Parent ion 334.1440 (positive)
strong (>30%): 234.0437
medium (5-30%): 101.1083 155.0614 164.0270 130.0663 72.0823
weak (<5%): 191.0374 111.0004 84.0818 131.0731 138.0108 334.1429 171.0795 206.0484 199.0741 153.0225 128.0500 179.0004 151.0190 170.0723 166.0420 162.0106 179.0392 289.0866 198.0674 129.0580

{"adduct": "[M+H]+", "candidate_formulas": "C16H20ClN5O (+3.3 ppm), C12H25ClFNO6 (+3.8 ppm), C13H24ClN5OS (-6.9 ppm); 55 CHNOPSFCl formulas within 10 ppm", "formula": "C16H20ClN5O", "groups": "tertiary amine, urea, benzene ring, pyrazole, aryl chloride", "smiles": "Cc1cn(-c2ccc(Cl)cc2)nc1NC(=O)N1CC(N(C)C)C1", "name": "N-[1-(4-chlorophenyl)-4-methyl-1H-pyrazol-3-yl]-3-(dimethylamino)azetidine-1-carboxamide", "instrument": "Bruker timsTOF Pro 2", "collision_energy": "20/40/60 eV combined", "ccs": "186.1"}
